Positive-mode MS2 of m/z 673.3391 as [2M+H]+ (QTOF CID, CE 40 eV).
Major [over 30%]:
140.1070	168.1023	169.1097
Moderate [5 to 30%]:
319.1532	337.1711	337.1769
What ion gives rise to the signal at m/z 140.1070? C8H14NO+. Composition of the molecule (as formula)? C15H23F3N2O3. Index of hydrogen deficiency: 4. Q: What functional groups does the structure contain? amide, alcohol, pyrrolidine, trifluoromethyl. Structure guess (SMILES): CC(C)C(=O)N1CCCC1C(=O)N1CCCC1C(O)C(F)(F)F.
